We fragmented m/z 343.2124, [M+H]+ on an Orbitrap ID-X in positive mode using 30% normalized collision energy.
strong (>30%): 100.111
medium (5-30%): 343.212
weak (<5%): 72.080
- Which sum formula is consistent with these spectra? C19H26N4O2
- Record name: ethyl 9-[2-(diethylamino)ethyl]-2-methyl-9H-imidazo[1,2-a]benzimidazole-3-carboxylate
- Deduced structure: CCOC(=O)c1c(C)nc2n(CCN(CC)CC)c3ccccc3n12
